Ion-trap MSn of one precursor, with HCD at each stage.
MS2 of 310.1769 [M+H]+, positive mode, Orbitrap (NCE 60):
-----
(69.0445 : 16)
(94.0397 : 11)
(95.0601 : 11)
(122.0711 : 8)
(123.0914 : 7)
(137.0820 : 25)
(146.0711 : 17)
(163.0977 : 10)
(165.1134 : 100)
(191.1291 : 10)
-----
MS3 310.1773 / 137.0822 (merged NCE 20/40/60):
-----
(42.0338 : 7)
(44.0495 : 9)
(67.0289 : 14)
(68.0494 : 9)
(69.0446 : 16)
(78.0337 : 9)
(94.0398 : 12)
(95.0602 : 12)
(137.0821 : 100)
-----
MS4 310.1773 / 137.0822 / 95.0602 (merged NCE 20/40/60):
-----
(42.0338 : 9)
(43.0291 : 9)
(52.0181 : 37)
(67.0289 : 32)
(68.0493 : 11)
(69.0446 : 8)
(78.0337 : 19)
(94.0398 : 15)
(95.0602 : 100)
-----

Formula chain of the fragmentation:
C16H20N7+, minus C10H11N3 gives C6H9N4+, minus CH2N2 gives C5H7N2+
FORMULA: C16H19N7
NAME: 3-{4-[4-(ethylamino)pyrimidin-2-yl]piperazin-1-yl}pyridine-2-carbonitrile
SMILES: CCNc1ccnc(N2CCN(c3cccnc3C#N)CC2)n1
